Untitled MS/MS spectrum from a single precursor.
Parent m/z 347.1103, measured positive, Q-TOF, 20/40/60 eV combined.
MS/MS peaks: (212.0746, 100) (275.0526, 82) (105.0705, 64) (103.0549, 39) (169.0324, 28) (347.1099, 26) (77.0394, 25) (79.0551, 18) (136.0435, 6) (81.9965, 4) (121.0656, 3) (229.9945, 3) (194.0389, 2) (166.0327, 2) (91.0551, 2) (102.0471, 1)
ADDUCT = [M+H]+
PRECURSOR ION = C14H23N2O4S2+
FRAGMENTS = 275.0526 C10H15N2O3S2+, 212.0746 C10H14NO2S+, 105.0705 C8H9+
DIAGNOSTIC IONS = 77.0394 = phenyl
FORMULA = C14H22N2O4S2
RDBE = 5
GROUPS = sulfonamide, benzene ring
SMILES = CC(NS(=O)(=O)CC1CC1)c1cccc(S(=O)(=O)N(C)C)c1
